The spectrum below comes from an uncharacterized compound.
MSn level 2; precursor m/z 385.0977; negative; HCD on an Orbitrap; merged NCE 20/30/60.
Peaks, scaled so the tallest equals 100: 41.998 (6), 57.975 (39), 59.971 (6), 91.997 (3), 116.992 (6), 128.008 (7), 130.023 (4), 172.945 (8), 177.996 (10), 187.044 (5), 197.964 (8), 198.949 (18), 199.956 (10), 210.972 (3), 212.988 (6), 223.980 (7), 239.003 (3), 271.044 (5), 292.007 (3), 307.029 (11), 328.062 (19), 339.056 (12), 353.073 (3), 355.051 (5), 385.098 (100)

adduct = [M-H]-
precursor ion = C17H22ClN2O4S-
neutral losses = CH4O (methanol) to 353.073, C2H6O (ethanol) to 339.056
formula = C17H23ClN2O4S
groups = ester, methoxy, aniline nitrogen, benzene ring, piperidine, aryl chloride
smiles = CCOC(=O)C1CCN(C(=S)Nc2cc(OC)c(Cl)cc2OC)CC1
